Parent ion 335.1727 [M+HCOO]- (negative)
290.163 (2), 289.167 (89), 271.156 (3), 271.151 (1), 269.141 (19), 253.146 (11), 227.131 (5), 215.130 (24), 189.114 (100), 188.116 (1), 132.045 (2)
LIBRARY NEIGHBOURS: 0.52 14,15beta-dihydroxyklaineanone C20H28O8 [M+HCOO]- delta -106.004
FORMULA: C15H22N4O2
FRAGMENTS: 289.167 C15H21N4O2-; 271.156 C15H19N4O-; 253.146 C15H17N4-; 227.131 C13H15N4-; 215.130 C12H15N4-; 189.114 C10H13N4-
NEUTRAL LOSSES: CH2O2 (formic acid from the adduct) to 289.167
RDBE: 7
SMILES: CC(C)(C)c1cc2c(NC3CC(O)C(O)C3)nccn2n1
INSTRUMENT: Bruker timsTOF Pro 2
COLLISION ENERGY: 40 eV
CCS: 184.5
